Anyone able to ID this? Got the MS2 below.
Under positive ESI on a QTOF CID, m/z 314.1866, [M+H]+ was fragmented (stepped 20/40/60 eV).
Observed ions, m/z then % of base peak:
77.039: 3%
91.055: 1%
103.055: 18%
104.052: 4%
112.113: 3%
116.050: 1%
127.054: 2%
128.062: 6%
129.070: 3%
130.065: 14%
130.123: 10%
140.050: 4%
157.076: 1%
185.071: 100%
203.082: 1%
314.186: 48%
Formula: C18H23N3O2
Smiles: Cc1c(-c2ccccc2)n[nH]c1C(=O)N1CCC(CCCO)C1
